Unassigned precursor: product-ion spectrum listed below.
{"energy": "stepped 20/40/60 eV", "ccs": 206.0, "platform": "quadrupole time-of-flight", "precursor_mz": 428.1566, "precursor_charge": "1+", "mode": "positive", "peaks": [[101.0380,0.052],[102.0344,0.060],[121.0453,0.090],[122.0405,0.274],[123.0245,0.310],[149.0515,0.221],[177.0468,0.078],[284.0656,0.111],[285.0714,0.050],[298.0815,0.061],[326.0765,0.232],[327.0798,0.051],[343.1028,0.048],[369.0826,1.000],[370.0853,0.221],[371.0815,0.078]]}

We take [M+H]+, so the intact neutral weighs 428.1566 - 1.0073 = 427.1493 Da.
Accurate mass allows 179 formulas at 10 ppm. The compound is C21H22FN5O2S (+3.5 ppm, 13 rings plus double bonds).
The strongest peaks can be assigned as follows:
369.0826 C18H14FN4O2S+, loss of C3H9N
343.1028 C17H16FN4OS+, loss of C4H7NO
326.0765 C17H13FN3OS+, loss of C4H10N2O
298.0815 C16H13FN3S+, loss of C5H10N2O2
284.0656 C15H11FN3S+, loss of C6H12N2O2
Possible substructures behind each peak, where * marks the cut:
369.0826 *C(=O)NC(=O)CSc1nnc(-c2ccccc2F)n1-c1ccc(C)cc1
343.1028 *NC(=O)CSc1nnc(-c2ccccc2F)n1-c1ccc(C)cc1
326.0765 *C(=O)CSc1nnc(-c2ccccc2F)n1-c1ccc(C)cc1
298.0815 *CSc1nnc(-c2ccccc2F)n1-c1ccc(C)cc1
Matched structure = 1-(2-{[5-(2-fluorophenyl)-4-(4-methylphenyl)-4H-1,2,4-triazol-3-yl]sulfanyl}acetyl)-3-(propan-2-yl)urea, C21H22FN5O2S, Cc1ccc(-n2c(SCC(=O)NC(=O)NC(C)C)nnc2-c2ccccc2F)cc1
